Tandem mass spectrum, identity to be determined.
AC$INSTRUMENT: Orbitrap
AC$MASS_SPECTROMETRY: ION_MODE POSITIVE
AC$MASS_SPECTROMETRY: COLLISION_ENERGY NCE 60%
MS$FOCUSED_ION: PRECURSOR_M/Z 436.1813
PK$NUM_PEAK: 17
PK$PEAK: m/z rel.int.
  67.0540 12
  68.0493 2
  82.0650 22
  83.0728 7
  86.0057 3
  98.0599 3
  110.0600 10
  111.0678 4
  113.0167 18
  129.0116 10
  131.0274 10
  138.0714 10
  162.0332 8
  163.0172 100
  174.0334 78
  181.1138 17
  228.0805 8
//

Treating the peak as [M+H]+ leaves a neutral of 436.1813 - 1.0073 = 435.1740 Da.
Of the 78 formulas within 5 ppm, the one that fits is C20H26FN5O3S (0.0 ppm, RDBE 10).
Fragment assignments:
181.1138 C10H14FN2+, loss of C10H13N3O3S
174.0334 C5H8N3O2S+, loss of C15H19FN2O
138.0714 C8H9FN+, loss of C12H18N4O3S
129.0116 C4H5N2OS+, loss of C16H22FN3O2
110.0600 C6H8NO+, loss of C14H19FN4O2S
82.0650 C5H8N+, loss of C15H19FN4O3S
67.0540 C5H7+, loss of C15H20FN5O3S
Give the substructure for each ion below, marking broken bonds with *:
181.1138 *N1CCN(c2ccc(F)cc2)CC1
110.0600 *C(=O)C1CCN(*)CC1
82.0650 *C1CCN(*)CC1
Thus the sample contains 1-(4-FLUOROPHENYL)-4-{1-[(1-METHYL-1H-IMIDAZOL-4-YL)SULFONYL]PIPERIDINE-4-CARBONYL}PIPERAZINE (C20H26FN5O3S), drawn as S(=O)(=O)(c1cn(C)cn1)N1CCC(C(=O)N2CCN(c3ccc(F)cc3)CC2)CC1.
